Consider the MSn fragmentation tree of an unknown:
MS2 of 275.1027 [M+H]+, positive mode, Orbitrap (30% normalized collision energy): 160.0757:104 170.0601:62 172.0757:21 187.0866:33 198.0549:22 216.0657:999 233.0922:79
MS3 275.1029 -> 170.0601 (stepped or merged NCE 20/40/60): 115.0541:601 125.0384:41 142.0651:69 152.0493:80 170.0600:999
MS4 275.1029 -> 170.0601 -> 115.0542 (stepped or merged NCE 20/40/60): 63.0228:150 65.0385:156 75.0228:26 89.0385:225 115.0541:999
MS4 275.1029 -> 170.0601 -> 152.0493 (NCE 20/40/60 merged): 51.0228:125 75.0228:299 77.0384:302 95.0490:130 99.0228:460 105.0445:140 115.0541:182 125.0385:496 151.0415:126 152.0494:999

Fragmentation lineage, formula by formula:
C14H15N2O4+ -(C3H7NO3)-> C11H8NO+ -(C2HNO)-> C9H7+
C14H15N2O4+ -(C3H7NO3)-> C11H8NO+ -(H2O)-> C11H6N+
{"formula": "C14H14N2O4", "smiles": "CC(=O)NC(Cc1cc(=O)[nH]c2ccccc12)C(=O)O"}
